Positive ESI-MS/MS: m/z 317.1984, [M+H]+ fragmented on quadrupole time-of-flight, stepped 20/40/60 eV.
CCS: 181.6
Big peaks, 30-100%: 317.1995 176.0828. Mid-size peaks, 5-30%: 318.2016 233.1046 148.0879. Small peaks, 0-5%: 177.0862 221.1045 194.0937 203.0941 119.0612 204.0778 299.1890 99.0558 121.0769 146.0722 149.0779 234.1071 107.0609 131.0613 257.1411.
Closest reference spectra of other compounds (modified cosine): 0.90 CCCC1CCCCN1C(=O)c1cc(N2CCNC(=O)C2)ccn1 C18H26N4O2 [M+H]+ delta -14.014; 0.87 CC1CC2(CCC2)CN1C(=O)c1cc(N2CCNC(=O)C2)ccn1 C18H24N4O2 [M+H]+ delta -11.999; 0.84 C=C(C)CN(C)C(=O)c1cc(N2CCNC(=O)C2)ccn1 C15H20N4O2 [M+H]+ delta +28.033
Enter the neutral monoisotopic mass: 316.1899
What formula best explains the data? C17H24N4O2
Key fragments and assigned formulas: 233.1046 C11H13N4O2+; 221.1045 C10H13N4O2+; 203.0941 C10H11N4O+; 176.0828 C9H10N3O+; 148.0879 C8H10N3+
Structure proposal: CCC1C(C)CCN1C(=O)c1cc(N2CCNC(=O)C2)ccn1
Proposed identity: 4-[2-(2-ethyl-3-methylpyrrolidine-1-carbonyl)pyridin-4-yl]piperazin-2-one
